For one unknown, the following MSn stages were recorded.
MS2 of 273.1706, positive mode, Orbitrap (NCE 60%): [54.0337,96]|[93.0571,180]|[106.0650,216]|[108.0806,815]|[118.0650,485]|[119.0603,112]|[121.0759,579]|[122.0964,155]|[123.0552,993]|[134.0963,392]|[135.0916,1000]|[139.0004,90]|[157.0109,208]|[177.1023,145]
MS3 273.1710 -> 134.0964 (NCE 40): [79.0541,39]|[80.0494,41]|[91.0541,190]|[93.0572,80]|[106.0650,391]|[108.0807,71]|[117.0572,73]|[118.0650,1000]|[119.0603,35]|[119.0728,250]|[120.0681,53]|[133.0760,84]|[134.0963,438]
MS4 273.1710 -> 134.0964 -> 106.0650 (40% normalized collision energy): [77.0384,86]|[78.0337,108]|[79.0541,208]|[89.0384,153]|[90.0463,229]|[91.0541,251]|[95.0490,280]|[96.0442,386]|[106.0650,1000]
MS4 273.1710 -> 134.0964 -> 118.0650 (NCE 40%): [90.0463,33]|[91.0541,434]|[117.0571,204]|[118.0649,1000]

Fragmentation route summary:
C15H21N4O+ -(C6H9N3O)-> C9H12N+ -(C2H4)-> C7H8N+
C15H21N4O+ -(C6H9N3O)-> C9H12N+ -(CH4)-> C8H8N+
Which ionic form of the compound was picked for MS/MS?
[M+H]+
Formula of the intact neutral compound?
C15H20N4O
Annotated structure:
CCc1cnccc1C(C)NC(=O)c1cc(C)nn1C
